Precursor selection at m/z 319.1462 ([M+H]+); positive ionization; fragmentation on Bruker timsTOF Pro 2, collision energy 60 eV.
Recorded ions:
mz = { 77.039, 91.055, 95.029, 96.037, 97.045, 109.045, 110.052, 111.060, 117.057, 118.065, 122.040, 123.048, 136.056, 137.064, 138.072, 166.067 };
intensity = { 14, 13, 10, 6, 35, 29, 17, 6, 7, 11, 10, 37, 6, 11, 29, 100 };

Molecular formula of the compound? C17H19FN2O3. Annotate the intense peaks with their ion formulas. 166.067 C9H9FNO+; 138.072 C8H9FN+; 123.048 C7H6FN+; 109.045 C7H6F+; 97.045 C6H6F+. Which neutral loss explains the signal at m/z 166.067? C8H11NO2. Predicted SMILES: c1(OC)ccc(NC(=O)c2ccc(N(C)C)cc2F)cc1CO.
